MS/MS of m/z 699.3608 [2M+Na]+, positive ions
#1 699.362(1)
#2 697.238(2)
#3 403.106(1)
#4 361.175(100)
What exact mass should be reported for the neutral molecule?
338.1855
Proposed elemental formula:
C18H22N6O
Major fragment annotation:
361.175 C18H22N6NaO+
Instrument:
Bruker timsTOF Pro 2
Collision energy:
20 eV
CCS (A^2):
256.1
